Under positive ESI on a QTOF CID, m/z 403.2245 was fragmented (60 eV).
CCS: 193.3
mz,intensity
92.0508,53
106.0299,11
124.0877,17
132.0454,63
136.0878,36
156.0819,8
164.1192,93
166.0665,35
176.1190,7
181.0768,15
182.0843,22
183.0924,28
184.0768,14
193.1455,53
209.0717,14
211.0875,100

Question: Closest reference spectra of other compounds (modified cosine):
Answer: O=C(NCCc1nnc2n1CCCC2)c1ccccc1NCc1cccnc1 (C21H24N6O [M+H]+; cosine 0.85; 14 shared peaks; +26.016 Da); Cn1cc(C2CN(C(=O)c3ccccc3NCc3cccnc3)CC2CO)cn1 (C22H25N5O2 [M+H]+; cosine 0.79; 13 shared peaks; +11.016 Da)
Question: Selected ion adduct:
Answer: [M+H]+
Question: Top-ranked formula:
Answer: C23H26N6O
Question: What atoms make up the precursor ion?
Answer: C23H27N6O+
Question: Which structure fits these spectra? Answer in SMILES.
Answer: O=C(c1ccccc1NCc1cccnc1)N1CCCC(c2nnc3n2CCC3)C1
Question: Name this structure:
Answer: N-[(pyridin-3-yl)methyl]-2-(3-{5H,6H,7H-pyrrolo[2,1-c][1,2,4]triazol-3-yl}piperidine-1-carbonyl)aniline
